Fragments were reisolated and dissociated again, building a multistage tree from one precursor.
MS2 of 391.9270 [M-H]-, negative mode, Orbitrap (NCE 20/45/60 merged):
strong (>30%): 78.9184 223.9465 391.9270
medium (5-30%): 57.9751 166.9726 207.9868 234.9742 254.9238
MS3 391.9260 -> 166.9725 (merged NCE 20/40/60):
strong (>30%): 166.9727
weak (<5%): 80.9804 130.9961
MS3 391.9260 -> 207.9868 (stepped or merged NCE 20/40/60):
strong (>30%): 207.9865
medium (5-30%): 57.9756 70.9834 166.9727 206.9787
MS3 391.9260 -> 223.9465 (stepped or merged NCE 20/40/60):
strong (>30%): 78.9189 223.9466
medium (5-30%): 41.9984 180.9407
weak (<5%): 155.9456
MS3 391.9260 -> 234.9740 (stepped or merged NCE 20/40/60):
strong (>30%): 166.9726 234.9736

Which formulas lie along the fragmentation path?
C15H8BrClN3OS- -(C5H4BrN)-> C10H4ClN2OS-
FORMULA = C15H9BrClN3OS
SMILES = O=C(Nc1nc(-c2ccc(Cl)cc2)cs1)c1cncc(Br)c1
NAME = 5-bromo-N-[4-(4-chlorophenyl)-1,3-thiazol-2-yl]nicotinamide
